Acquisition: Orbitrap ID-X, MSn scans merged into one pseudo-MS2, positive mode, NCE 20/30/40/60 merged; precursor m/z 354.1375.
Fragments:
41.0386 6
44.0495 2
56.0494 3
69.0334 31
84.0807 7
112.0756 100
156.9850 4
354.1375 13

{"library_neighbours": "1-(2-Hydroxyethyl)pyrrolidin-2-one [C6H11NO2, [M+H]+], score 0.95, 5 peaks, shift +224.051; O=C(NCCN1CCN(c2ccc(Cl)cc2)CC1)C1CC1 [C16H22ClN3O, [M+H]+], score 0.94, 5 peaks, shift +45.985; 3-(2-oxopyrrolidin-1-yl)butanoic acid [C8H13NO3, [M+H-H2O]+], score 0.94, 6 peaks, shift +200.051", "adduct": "[M+H]+", "formula": "C17H21ClFN3O2", "precursor_ion": "C17H22ClFN3O2+", "fragments": "156.9850 C7H3ClFO+; 112.0756 C6H10NO+; 84.0807 C5H10N+; 69.0334 C4H5O+; 41.0386 C3H5+", "smiles": "O=C1CCCN1CCN1CCN(C(=O)c2ccc(Cl)cc2F)CC1"}
